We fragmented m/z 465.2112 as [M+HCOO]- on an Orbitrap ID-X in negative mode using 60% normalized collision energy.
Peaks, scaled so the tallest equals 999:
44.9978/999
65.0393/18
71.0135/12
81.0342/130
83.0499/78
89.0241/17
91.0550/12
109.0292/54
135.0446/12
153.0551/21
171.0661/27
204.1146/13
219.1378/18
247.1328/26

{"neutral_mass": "420.2148", "candidate_formulas": "C21H31F3O5 (+1.5 ppm), C19H36N2O4S2 (+3.2 ppm), C21H34F2O4S (-3.8 ppm), C23H32O7 (-4.3 ppm), C19H37ClN4S2 (-4.3 ppm); 52 CHNOPSFCl formulas within 5 ppm", "formula": "C23H32O7", "precursor_ion": "C24H33O9-", "fragments": "109.0292 C6H5O2-; 83.0499 C5H7O-; 81.0342 C5H5O-; 44.9978 CHO2-", "rdbe": "8", "class": "Organoheterocyclic compounds / Naphthofurans", "name": "threo-6'-Hydroxyustusolate C", "smiles": "CC(O)C(O)C=CC=CC(=O)OC1C=C2COC(=O)C2(O)C2(C)CCCC(C)(C)C12"}
